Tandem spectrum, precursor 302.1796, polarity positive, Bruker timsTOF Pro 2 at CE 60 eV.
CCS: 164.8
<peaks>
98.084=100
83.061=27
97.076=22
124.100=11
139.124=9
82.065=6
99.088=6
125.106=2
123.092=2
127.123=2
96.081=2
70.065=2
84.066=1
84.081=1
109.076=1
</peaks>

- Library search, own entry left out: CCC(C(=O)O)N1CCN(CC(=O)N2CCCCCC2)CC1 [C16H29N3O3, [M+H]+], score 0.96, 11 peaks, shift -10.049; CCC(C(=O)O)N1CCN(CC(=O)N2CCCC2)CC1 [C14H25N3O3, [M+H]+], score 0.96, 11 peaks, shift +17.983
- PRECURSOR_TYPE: [M+H]+
- Neutral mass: 301.1714
- Formulas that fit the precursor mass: C13H21F2N5O (+3.0 ppm), C15H27NO3S (+3.8 ppm), C12H25F2NO5 (+7.5 ppm), C10H25F2N5OS (-8.2 ppm), C12H23N5O4 (-8.9 ppm); 12 CHNOPSFCl formulas within 10 ppm
- Molecular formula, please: C13H21F2N5O
- Translate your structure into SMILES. NC(=O)C(CC)N1CCN(Cc2nccn2C(F)F)CC1
